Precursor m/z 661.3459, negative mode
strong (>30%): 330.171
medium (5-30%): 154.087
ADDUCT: [2M-H]-
NEUTRAL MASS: 331.1784
FORMULA: C19H25NO4
FRAGMENTS: 330.171 C19H24NO4-; 154.087 C8H12NO2-
GROUPS: carboxylic acid; amide; benzene ring
SMILES: CCC(CNC(=O)C12CCCC1OCC2)(C(=O)O)c1ccccc1
NAME: rac-2-({[(3aR,6aS)-hexahydro-2H-cyclopenta[b]furan-3a-yl]formamido}methyl)-2-phenylbutanoic acid
INSTRUMENT: Bruker timsTOF Pro 2
COLLISION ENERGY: 20 eV
CCS: 254.3
